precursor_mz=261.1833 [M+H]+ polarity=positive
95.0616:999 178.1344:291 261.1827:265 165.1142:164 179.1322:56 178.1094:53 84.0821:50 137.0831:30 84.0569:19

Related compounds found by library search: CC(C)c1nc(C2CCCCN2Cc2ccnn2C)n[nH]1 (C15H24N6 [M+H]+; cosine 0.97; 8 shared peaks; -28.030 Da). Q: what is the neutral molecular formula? C13H20N6. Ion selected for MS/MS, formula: C13H21N6+. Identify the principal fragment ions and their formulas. 178.1344 C10H16N3+, 165.1142 C8H13N4+, 137.0831 C6H9N4+, 95.0616 C5H7N2+, 84.0821 C5H10N+. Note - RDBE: 7. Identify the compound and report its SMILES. Cn1nccc1CN1CCCCC1c1n[nH]c(C)n1. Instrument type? Bruker timsTOF Pro 2. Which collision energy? 20/40/60 eV combined.
